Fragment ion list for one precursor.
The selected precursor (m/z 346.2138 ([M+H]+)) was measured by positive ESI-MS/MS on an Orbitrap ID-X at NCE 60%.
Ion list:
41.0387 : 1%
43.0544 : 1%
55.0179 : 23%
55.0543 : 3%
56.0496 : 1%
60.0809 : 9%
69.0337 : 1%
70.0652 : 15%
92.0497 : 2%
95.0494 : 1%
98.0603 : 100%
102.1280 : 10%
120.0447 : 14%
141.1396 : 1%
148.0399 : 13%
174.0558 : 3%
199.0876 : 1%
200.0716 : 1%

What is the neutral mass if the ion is [M+H]+? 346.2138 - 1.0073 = 345.2065 Da.
At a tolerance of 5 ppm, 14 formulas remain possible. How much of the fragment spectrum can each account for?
C16H28FN3O4 +0.4 ppm, 84%
C17H32NO4P -1.1 ppm, 84%
C18H32ClNO3 -1.6 ppm, 83%
C12H27N9OS +1.7 ppm, 100%
C19H27N3O3 +3.7 ppm, 100%
Result: C19H27N3O3 (+3.7 ppm, RDBE 8). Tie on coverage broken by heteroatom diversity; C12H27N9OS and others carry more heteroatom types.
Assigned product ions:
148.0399 C8H6NO2+, loss of C11H22N2O
120.0447 C7H6NO+, loss of C12H22N2O2
102.1280 C6H16N+, loss of C13H12N2O3
98.0603 C5H8NO+, loss of C14H20N2O2
70.0652 C4H8N+, loss of C15H20N2O3
60.0809 C3H10N+, loss of C16H18N2O3
55.0179 C3H3O+, loss of C16H25N3O2
Hence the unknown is CCCN(C(=O)c1ccccc1NC(=O)C1CCCC(=O)N1)C(C)C, corresponding to C19H27N3O3.
